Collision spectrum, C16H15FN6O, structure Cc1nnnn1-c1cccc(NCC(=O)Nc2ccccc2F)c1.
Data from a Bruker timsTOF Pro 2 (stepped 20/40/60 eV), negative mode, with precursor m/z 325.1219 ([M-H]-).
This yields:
M [5-30%]	305.115	277.109	262.098	170.072	160.089	156.057	155.049	145.041	144.057	131.061	90.035
S [above 30% of base peak]	325.122	158.072	145.065	118.030	110.042
